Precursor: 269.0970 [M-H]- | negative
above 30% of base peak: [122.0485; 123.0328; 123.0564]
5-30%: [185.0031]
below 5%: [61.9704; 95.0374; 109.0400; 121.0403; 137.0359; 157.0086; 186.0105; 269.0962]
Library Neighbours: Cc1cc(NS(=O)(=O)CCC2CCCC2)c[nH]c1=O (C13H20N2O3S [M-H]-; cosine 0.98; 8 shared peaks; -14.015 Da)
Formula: C12H18N2O3S
Smiles: Cc1cc(NS(=O)(=O)CCC2(C)CC2)c[nH]c1=O
Instrument: Bruker timsTOF Pro 2
Collision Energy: 40 eV
Ccs: 165.4
